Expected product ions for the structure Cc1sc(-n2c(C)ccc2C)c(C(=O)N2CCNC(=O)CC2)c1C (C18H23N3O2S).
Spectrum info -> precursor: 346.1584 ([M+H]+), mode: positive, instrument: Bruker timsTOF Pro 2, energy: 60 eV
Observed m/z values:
217.056:100 189.060:66 216.048:59 188.053:51 202.032:39 174.038:35 198.092:32 156.081:31 170.097:27 184.075:22 204.085:21 199.100:21
